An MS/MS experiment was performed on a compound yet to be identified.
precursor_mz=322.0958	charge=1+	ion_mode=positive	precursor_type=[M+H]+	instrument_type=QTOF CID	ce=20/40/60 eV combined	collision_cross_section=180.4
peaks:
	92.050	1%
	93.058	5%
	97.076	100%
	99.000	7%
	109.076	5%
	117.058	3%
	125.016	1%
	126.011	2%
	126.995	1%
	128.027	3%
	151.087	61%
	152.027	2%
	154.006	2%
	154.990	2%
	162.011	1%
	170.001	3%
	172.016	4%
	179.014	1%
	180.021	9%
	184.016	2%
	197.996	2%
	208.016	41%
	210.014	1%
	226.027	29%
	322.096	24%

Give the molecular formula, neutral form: C15H16ClN3O3. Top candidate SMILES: Cc1cc(C)n(CCC(=O)Nc2cc(Cl)cc(C(=O)O)c2)n1.
